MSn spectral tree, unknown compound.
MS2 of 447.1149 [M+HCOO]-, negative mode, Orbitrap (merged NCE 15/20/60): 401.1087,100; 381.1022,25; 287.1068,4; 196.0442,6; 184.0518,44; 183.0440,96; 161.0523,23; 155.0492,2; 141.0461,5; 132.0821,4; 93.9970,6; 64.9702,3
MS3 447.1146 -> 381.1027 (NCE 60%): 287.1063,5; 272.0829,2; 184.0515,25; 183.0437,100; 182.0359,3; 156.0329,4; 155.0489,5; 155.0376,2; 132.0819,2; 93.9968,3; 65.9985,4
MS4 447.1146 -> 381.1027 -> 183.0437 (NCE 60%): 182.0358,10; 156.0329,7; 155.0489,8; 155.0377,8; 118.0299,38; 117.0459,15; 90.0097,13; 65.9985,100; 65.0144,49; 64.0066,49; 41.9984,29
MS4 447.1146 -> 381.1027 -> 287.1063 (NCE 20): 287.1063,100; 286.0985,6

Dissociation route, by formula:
C20H20FN4O5S- -(CH3FO2)-> C19H17N4O3S- -(C9H12NO2S)-> C10H5N3O-
C20H20FN4O5S- -(CH3FO2)-> C19H17N4O3S- -(CH4NO2S)-> C18H13N3O-
FORMULA: C19H19FN4O3S
SMILES: CNS(=O)(=O)c1cccc(C(C)NC(=O)c2cn[nH]c2-c2ccccc2F)c1
